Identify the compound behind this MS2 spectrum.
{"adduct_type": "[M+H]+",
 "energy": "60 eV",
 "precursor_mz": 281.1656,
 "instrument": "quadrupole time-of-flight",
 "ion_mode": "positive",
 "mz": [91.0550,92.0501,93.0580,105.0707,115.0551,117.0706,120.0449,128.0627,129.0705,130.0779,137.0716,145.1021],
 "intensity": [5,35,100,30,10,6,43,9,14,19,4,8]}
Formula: C18H20N2O
Name: N-(7-methyl-1,2,3,4-tetrahydronaphthalen-1-yl)-2-(pyridin-3-yl)acetamide
Smiles: Cc1ccc2c(c1)C(NC(=O)Cc1cccnc1)CCC2
